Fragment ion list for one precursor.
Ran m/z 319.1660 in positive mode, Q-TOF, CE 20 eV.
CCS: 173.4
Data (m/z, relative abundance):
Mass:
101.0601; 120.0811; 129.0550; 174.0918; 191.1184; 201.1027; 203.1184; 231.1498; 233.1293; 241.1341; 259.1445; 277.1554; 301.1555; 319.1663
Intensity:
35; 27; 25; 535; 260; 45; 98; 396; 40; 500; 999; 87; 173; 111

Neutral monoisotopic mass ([M+H]+): 319.1660 - 1.0073 = 318.1587 Da
Candidates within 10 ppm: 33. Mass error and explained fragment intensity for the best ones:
C8H24FN6O4P +2.1 ppm, 98%
C17H22N2O4 +2.4 ppm, 100%
C11H23N6O3P +5.7 ppm, 78%
C10H19FN8O3 +7.3 ppm, 95%
Assigned: C17H22N2O4; ppm error +2.4; rings + double bonds 8.
Formulas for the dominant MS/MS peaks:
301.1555 C17H21N2O3+, loss of water (H2O)
277.1554 C15H21N2O3+, loss of ketene (C2H2O)
259.1445 C15H19N2O2+, loss of acetic acid (C2H4O2)
241.1341 C15H17N2O+, loss of C2H6O3
231.1498 C14H19N2O+, loss of C3H4O3
203.1184 C12H15N2O+, loss of C5H8O3
201.1027 C12H13N2O+, loss of C5H10O3
191.1184 C11H15N2O+, loss of C6H8O3
174.0918 C11H12NO+, loss of C6H11NO3
Candidate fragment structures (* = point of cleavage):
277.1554 *OC(C)(C)C(=O)NC1CC(C)N(c2ccccc2)C1=O
259.1445 *C(C)(C)C(=O)NC1CC(C)N(c2ccccc2)C1=O
191.1184 *NC1CC(C)N(c2ccccc2)C1=O
174.0918 *C1CC(C)N(c2ccccc2)C1=O
Record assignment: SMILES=CC(=O)OC(C)(C)C(=O)NC1CC(C)N(c2ccccc2)C1=O; formula=C17H22N2O4
Stereochemical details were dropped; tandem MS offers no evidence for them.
